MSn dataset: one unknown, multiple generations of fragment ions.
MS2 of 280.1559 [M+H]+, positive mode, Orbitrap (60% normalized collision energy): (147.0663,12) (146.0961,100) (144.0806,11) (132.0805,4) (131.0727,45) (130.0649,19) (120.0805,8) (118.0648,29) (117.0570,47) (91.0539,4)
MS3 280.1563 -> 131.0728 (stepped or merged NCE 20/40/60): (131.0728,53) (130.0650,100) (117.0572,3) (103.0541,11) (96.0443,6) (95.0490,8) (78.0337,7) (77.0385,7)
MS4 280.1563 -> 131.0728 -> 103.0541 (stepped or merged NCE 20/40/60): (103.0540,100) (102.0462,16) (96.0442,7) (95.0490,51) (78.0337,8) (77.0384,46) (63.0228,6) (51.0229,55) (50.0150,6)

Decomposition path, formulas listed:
C16H18N5+ -(C7H9N4)-> C9H9N+ -(CH2N)-> C8H7+
FORMULA: C16H17N5
SMILES: c1ccc(C2CCN(c3ncnc4[nH]ccc34)CC2)nc1
